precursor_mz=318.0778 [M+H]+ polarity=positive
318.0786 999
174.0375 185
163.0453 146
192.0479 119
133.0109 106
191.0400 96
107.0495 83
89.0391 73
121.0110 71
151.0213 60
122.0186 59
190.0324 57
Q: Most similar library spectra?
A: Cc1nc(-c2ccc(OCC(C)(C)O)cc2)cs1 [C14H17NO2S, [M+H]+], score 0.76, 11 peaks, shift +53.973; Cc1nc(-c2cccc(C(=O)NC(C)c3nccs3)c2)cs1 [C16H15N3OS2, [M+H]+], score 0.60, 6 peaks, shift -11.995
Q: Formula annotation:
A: C14H14F3NO2S
Q: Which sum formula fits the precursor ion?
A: C14H15F3NO2S+
Q: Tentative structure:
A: Cc1nc(-c2ccc(OCC(O)CC(F)(F)F)cc2)cs1
Q: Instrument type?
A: Bruker timsTOF Pro 2
Q: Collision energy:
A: stepped 20/40/60 eV
Q: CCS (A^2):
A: 176.7
